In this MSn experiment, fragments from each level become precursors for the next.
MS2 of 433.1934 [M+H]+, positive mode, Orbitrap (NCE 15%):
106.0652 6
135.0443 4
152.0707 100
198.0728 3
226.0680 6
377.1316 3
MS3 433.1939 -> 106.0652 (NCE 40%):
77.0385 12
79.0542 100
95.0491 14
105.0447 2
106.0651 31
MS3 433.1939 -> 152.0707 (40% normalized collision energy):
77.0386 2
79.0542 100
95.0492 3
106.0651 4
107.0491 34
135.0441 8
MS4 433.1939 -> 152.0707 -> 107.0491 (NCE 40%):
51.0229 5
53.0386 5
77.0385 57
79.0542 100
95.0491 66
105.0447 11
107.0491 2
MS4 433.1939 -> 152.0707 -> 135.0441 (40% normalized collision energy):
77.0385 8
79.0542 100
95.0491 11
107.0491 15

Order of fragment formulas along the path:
C23H27F2N2O4+ -(C16H19F2NO4)-> C7H8N+
C23H27F2N2O4+ -(C15H17F2NO2)-> C8H10NO2+ -(CH3NO)-> C7H7O+
C23H27F2N2O4+ -(C15H17F2NO2)-> C8H10NO2+ -(H3N)-> C8H7O2+
FORMULA: C23H26F2N2O4
CLASS: Organic acids and derivatives > Carboxylic acids and derivatives > Amino acids, peptides, and analogues
NAME: dapt
SMILES: CC(NC(=O)Cc1cc(F)cc(F)c1)C(=O)NC(C(=O)OC(C)(C)C)c1ccccc1
